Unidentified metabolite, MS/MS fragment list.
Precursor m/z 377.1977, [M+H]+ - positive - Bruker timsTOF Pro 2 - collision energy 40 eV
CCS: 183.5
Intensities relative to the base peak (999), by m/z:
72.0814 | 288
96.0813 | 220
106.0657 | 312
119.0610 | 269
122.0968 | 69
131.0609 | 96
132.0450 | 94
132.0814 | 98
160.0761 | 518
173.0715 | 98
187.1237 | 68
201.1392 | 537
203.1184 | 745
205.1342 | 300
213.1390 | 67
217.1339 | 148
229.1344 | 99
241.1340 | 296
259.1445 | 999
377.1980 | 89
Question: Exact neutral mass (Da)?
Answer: 376.1899
Question: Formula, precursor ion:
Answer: C22H25N4O2+
Question: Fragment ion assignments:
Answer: 259.1445 C15H19N2O2+, 203.1184 C12H15N2O+, 201.1392 C13H17N2+, 160.0761 C10H10NO+, 106.0657 C7H8N+
Question: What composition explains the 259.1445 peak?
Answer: C15H19N2O2+
Question: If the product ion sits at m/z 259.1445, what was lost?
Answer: C7H6N2
Question: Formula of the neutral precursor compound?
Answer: C22H24N4O2
Question: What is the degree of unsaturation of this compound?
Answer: 13
Question: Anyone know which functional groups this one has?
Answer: amide, lactam, benzene ring, imidazole
Question: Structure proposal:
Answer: CCN(C(=O)CCn1cnc2ccccc21)C1CCN(c2ccccc2)C1=O
